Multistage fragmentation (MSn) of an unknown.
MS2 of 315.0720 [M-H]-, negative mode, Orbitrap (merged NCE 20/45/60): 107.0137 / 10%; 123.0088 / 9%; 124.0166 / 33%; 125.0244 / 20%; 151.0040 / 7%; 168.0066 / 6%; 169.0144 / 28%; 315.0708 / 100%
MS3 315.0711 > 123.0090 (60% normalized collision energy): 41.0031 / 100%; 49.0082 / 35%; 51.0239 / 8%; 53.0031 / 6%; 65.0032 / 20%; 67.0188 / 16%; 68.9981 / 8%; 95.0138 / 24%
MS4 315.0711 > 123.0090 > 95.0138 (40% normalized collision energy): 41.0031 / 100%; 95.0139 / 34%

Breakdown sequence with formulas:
C13H15O9- -(C7H12O6)-> C6H3O3- -(CO)-> C5H3O2-
What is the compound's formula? C13H16O9. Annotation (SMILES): O=C(OC1COC(CO)C(O)C1O)c1cc(O)c(O)c(O)c1. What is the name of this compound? Ginnalin C.
